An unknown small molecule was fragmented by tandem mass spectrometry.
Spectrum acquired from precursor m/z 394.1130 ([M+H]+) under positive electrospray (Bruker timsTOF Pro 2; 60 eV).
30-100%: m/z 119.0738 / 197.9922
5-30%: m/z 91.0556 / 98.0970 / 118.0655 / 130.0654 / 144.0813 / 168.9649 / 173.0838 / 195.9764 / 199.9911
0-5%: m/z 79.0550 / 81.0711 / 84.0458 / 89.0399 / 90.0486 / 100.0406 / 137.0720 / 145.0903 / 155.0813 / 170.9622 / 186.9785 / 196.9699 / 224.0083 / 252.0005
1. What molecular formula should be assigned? C18H24BrN3O2
2. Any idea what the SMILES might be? C1(C)CC(N)CCN1C(=O)C1CC(=O)N(c2ccc(Br)c(C)c2)C1
